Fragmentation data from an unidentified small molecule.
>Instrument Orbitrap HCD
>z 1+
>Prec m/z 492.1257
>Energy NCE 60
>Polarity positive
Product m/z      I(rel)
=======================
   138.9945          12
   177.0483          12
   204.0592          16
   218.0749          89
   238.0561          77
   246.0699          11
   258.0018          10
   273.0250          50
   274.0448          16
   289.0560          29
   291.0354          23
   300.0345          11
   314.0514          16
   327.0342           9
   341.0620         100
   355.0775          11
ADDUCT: [M+H]+
NEUTRAL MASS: 491.1183
PRECURSOR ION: C25H23ClN5O2S+
FORMULA: C25H22ClN5O2S
RDBE: 17
CLASS: Thienodiazepines
NAME: birabresib
SMILES: Cc1sc2c(c1C)C(c1ccc(Cl)cc1)=NC(CC(=O)Nc1ccc(O)cc1)c1nnc(C)n1-2
